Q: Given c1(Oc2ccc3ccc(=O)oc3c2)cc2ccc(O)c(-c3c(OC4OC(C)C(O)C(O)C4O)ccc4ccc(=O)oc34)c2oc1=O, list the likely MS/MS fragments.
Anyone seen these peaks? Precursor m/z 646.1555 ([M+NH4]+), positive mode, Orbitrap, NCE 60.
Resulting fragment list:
265.050 [100]
294.053 [90]
305.045 [61] <C18H9O5+>
189.019 [52] <C10H5O4+>
237.055 [38]
277.050 [27] <C17H9O4+>
163.039 [24] <C9H7O3+>
250.063 [22]
266.058 [21]
322.048 [21]
71.049 [19] <C4H7O+>
85.028 [18] <C4H5O2+>
409.071 [18]
465.060 [13] <C27H13O8+>
249.055 [13]
238.063 [11]
